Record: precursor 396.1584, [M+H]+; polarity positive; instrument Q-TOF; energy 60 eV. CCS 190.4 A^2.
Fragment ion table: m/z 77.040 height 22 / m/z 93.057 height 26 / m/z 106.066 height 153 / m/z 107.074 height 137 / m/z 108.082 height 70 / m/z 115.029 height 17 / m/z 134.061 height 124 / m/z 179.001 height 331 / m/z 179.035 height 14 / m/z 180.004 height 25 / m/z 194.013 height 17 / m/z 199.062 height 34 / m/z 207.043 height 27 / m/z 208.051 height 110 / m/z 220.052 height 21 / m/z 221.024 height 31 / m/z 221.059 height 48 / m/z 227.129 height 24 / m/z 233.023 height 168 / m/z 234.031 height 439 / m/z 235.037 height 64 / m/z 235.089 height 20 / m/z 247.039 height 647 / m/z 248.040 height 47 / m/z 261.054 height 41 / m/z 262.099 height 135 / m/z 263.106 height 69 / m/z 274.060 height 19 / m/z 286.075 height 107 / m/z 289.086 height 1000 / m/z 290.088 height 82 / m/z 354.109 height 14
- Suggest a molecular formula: C21H22ClN5O
- SMILES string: n12c(nnc1-c1cc(NC(=O)Cc3cnccc3C)ccc1Cl)CCCCC2
